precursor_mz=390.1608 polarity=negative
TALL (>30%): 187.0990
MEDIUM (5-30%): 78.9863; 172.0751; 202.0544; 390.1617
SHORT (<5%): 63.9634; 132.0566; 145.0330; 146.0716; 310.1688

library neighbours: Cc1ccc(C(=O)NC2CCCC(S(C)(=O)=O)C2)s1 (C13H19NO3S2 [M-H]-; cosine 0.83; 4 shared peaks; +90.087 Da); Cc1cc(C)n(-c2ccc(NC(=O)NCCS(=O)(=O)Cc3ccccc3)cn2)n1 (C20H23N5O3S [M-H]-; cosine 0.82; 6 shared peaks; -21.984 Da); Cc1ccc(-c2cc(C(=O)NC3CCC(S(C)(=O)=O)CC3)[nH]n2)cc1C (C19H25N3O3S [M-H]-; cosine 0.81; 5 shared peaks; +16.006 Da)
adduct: [M-H]-
candidate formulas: C18H25N5O3S (+0.7 ppm), C23H22FN3O2 (-3.9 ppm), C11H26FN5O9 (-8.6 ppm), C12H23FN9O3P (+9.0 ppm); 100 CHNOPSFCl formulas within 10 ppm
formula: C18H25N5O3S
smiles: Cc1cc(C)n(-c2ccc(NC(=O)N3CCCCC3CS(C)(=O)=O)cn2)n1
instrument: Bruker timsTOF Pro 2
collision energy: stepped 20/40/60 eV
ccs: 202.8
